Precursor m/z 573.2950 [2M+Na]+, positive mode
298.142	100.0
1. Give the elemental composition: C16H21NO3
2. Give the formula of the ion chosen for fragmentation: C32H42N2NaO6+
3. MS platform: Bruker timsTOF Pro 2
4. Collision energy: 20 eV
5. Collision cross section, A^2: 233.7
